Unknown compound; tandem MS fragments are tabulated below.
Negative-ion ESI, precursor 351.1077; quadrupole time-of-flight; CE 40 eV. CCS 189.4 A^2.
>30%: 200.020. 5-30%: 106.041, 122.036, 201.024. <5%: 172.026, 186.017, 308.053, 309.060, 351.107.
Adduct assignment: [M-H]-. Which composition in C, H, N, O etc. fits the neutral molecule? C16H15F3N4O2. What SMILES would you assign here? n1oc(-c2cc(C)[nH]n2)nc1-c1ccc(OC(C)C)cc1C(F)(F)F.
